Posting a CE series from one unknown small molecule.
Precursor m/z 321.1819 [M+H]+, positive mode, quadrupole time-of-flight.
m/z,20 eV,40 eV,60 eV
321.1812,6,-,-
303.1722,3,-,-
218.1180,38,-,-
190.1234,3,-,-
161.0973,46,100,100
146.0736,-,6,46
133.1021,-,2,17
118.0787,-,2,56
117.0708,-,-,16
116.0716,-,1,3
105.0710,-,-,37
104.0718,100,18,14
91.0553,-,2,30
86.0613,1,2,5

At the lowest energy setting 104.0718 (C4H10NO2+) is the base peak; at the highest, 161.0973 (C11H13O+) is.
1. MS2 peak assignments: 218.1180 C13H16NO2+, 161.0973 C11H13O+, 146.0736 C10H10O+, 133.1021 C10H13+, 118.0787 C9H10+, 117.0708 C9H9+, 104.0718 C4H10NO2+
2. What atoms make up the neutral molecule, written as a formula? C17H24N2O4
3. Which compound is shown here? 4-tert-butyl-N-[2-(3,4-dihydroxypyrrolidin-1-yl)-2-oxoethyl]benzamide
4. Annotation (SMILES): CC(C)(C)c1ccc(C(=O)NCC(=O)N2CC(O)C(O)C2)cc1
